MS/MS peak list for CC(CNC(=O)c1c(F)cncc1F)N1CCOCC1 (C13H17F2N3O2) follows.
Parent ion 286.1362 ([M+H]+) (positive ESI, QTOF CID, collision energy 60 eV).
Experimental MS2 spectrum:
strong (>30%): 114.0154 142.0102
medium (5-30%): 87.0045
weak (<5%): 94.0095 64.0187
